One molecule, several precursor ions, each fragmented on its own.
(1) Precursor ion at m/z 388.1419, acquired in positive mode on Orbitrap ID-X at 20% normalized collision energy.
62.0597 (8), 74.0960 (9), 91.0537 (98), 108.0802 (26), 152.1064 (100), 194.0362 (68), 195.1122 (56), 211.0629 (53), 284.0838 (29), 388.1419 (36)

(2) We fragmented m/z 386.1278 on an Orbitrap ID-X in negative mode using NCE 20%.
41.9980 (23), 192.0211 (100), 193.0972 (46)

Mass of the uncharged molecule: 387.1346 from 388.1419 as [M+H]+, 387.1351 from 386.1278 as [M-H]-.
Provide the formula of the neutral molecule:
C20H22ClN3O3
Fragment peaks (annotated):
from the [M+H]+ precursor, 211.0629 C10H12ClN2O+; 195.1122 C10H15N2O2+; 194.0362 C10H9ClNO+; 152.1064 C9H14NO+; 91.0537 C7H7+
Compound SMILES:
O=C(NC1CC(=O)N(c2ccc(Cl)cc2)C1)N(CCO)Cc1ccccc1
